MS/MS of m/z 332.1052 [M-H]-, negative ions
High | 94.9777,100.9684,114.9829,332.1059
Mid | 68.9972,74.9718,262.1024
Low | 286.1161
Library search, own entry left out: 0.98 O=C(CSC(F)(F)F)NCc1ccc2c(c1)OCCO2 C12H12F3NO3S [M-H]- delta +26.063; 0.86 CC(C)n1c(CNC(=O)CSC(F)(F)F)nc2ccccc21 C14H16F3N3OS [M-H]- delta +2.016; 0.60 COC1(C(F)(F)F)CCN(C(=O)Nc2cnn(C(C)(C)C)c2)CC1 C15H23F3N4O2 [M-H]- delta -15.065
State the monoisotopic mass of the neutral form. 333.1123
Possible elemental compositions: C14H18F3N3OS (+0.6 ppm), C12H15N9OS (+1.3 ppm), C9H16ClF4N7 (+9.9 ppm); 71 CHNOPSFCl formulas within 10 ppm
Identify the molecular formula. C14H18F3N3OS
Top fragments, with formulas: 114.9829 C2H2F3S-; 100.9684 CF3S-; 94.9777 C2HF2S-
Calculate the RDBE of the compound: 6
Please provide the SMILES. Cc1cccc(N2CCC(NC(=O)CSC(F)(F)F)CC2)n1
MS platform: Bruker timsTOF Pro 2
Collision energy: 20 eV
CCS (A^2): 179.9
